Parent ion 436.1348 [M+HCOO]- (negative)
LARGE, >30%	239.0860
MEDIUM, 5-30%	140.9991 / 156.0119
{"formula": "C19H22FN3O3S", "fragments": "239.0860 C11H15N2O2S-, 156.0119 C6H6NO2S-", "smiles": "O=C(NCc1ccc(F)cc1)N1CCCN(S(=O)(=O)c2ccccc2)CC1", "instrument": "Bruker timsTOF Pro 2", "collision_energy": "40 eV", "ccs": "192.1"}
